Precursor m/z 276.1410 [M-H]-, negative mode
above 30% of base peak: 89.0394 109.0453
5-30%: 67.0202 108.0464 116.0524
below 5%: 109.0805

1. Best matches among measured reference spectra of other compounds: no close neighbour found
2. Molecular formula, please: C16H20FNO2
3. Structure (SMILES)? Cc1cc(F)ccc1C(=O)NC1C2CCC(C2)C1CO
4. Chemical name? 4-fluoro-N-[3-(hydroxymethyl)bicyclo[2.2.1]heptan-2-yl]-2-methylbenzamide
5. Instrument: Bruker timsTOF Pro 2
6. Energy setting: 60 eV
7. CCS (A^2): 165.8
